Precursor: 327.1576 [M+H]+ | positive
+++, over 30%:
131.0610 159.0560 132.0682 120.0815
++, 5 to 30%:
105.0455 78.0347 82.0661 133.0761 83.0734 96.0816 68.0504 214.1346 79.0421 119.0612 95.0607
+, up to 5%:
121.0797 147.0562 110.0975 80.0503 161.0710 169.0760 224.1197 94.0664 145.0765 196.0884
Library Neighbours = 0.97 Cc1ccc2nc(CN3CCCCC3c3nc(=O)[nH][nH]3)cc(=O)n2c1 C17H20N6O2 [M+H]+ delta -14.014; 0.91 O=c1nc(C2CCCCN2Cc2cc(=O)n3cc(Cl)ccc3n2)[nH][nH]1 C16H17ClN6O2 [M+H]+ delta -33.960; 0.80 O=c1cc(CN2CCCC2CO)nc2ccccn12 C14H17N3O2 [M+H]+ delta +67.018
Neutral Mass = 326.1491
Formula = C16H18N6O2
Fragments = 159.0560 C9H7N2O+, 132.0682 C8H8N2+, 131.0610 C8H7N2+
Groups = tertiary amine, pyridine, piperidine, pyrimidine
Smiles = O=c1nc(C2CCCCN2Cc2cc(=O)n3ccccc3n2)[nH][nH]1
Instrument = Bruker timsTOF Pro 2
Collision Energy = 60 eV
Ccs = 176.4
